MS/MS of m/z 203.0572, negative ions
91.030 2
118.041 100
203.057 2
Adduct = [M-H]-
Formula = C9H8N4O2
Smiles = Cc1nn(-c2cccnc2)nc1C(=O)O
Instrument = Orbitrap ID-X
Collision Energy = NCE 20%
